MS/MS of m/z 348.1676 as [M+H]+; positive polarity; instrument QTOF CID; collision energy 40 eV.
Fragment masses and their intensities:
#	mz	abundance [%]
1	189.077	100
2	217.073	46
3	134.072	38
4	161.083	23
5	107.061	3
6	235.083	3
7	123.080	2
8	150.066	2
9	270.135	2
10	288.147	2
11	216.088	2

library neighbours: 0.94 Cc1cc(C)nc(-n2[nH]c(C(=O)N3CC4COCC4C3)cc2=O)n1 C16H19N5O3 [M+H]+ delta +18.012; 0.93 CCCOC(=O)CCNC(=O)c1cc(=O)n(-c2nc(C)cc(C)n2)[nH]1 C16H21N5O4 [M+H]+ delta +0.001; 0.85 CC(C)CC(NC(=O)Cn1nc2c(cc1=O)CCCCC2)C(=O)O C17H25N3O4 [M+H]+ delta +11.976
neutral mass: 347.1594
formula: C16H21N5O4
precursor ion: C16H22N5O4+
fragments: 217.073 C10H9N4O2+, 189.077 C9H9N4O+, 161.083 C8H9N4+, 134.072 C7H8N3+, 107.061 C6H7N2+
smiles: COC(=O)C(NC(=O)c1cc(=O)n(-c2nc(C)cc(C)n2)[nH]1)C(C)C
